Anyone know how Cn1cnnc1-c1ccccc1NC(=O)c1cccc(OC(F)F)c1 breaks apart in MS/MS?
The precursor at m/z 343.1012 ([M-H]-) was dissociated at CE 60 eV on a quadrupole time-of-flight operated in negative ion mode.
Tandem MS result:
{"peak_list": [[75.024, 61], [117.045, 77], [141.046, 36], [143.025, 100], [145.041, 42], [156.056, 53], [169.052, 41], [219.055, 81]]}
Collision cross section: 177.1
